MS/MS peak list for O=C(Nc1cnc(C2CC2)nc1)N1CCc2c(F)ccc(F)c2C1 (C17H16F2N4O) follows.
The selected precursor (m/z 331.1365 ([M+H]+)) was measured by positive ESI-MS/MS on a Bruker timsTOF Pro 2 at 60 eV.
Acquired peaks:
+++ (over 30%): 106.041 [C5H4N3+] 134.035 [C6H4N3O+] 162.067 [C8H8N3O+] | ++ (5 to 30%): 79.029 [C4H3N2+] 80.049 107.024 [C5H3N2O+] 107.061 [C6H7N2+] 135.045
Collision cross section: 183.2
